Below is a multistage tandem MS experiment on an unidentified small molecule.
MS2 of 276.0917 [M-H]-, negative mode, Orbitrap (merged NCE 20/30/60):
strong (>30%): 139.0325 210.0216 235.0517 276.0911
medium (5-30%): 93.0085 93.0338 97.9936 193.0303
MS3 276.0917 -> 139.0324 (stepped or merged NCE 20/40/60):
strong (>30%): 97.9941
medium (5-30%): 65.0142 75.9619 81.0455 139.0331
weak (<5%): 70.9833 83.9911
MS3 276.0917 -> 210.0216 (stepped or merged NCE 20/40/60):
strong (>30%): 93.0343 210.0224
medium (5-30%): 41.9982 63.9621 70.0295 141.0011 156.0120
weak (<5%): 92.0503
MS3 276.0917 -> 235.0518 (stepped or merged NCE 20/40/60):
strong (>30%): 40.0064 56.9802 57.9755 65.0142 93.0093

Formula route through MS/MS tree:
C12H14N5OS- -(C3H5)-> C9H9N5OS-
{"formula": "C12H15N5OS", "smiles": "Cn1nccc1CNC(=O)c1cnc(NC2CC2)s1"}
